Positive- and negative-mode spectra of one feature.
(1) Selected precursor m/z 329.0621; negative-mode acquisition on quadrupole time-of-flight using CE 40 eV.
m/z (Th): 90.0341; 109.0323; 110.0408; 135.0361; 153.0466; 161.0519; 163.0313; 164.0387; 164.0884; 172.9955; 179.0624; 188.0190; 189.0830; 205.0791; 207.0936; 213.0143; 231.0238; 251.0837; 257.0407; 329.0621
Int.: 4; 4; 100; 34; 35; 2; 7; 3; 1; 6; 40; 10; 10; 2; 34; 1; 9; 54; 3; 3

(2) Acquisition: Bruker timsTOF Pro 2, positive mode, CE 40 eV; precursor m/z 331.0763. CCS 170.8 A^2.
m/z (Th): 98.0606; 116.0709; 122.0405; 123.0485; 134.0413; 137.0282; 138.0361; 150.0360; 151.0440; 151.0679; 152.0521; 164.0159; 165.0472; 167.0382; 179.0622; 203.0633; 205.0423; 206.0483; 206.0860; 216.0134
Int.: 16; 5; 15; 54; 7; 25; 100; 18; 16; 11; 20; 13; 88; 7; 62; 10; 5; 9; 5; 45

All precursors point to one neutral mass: 330.0694 from 329.0621 as [M-H]-, 330.0690 from 331.0763 as [M+H]+.
FORMULA	C13H15FN2O5S
FRAGMENTS	from the [M+H]+ precursor, 216.0134 C8H7FNO3S+, 179.0622 C9H8FN2O+, 150.0360 C8H5FNO+, 122.0405 C7H5FN+, 98.0606 C5H8NO+
SMILES	c1cc(F)cc(C(=O)NC2CC(C(=O)O)C2)c1NS(C)(=O)=O
NAME	(1s,3s)-3-(5-fluoro-2-methanesulfonamidobenzamido)cyclobutane-1-carboxylic acid
